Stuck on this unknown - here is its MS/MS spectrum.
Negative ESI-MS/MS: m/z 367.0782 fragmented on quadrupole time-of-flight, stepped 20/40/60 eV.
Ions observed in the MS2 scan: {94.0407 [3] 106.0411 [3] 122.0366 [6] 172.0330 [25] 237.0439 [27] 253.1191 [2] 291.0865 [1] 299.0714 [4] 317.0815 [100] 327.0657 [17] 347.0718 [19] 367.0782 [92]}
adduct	[M-H]-
formula	C16H15ClF2N4O2
smiles	O=C(NCc1nccn1C(F)F)c1cc(N2CCCC2=O)ccc1Cl
